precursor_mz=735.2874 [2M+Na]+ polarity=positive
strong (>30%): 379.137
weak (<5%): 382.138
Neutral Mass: 356.1485
Formula: C18H20N4O4
Instrument: Bruker timsTOF Pro 2
Collision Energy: 20 eV
Ccs: 258.9
